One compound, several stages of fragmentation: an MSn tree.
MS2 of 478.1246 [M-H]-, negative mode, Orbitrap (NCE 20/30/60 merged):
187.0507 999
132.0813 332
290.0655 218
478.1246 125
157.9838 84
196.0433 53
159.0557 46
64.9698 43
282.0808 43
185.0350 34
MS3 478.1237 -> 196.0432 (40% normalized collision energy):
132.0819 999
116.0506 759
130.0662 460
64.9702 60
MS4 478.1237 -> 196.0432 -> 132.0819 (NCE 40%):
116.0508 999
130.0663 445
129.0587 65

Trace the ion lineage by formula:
C25H21FN3O4S- -(C16H11FN2O2)-> C9H10NO2S- -(O2S)-> C9H10N-
{"formula": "C25H22FN3O4S", "smiles": "CC1Cc2ccccc2N1S(=O)(=O)c1ccc(F)c(C(=O)Nc2ccc3c(c2)CCC(=O)N3)c1"}
